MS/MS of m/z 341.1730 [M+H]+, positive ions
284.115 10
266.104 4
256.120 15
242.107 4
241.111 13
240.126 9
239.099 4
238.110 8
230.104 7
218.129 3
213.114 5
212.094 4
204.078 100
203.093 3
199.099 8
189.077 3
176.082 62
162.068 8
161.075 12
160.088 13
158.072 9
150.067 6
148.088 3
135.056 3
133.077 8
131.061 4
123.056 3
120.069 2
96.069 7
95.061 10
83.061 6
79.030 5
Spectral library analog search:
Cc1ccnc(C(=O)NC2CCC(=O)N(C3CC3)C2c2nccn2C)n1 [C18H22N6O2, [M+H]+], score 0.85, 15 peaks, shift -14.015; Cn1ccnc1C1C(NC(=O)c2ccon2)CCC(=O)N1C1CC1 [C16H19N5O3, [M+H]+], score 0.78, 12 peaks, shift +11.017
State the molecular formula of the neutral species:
C17H20N6O2
The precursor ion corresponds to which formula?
C17H21N6O2+
Main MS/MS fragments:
284.115 C14H14N5O2+, 256.120 C13H14N5O+, 241.111 C13H13N4O+, 240.126 C13H14N5+, 204.078 C10H10N3O2+, 176.082 C9H10N3O+, 160.088 C9H10N3+, 95.061 C5H7N2+
Present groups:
amide; lactam; imidazole; pyrimidine
Can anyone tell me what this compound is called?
N-[(2R,3R)-1-cyclopropyl-2-(1-methyl-1H-imidazol-2-yl)-6-oxopiperidin-3-yl]pyrimidine-4-carboxamide
Elucidated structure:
Cn1ccnc1C1C(NC(=O)c2ccncn2)CCC(=O)N1C1CC1
Instrument:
Bruker timsTOF Pro 2
Collision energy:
40 eV
Collision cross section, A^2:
179.5
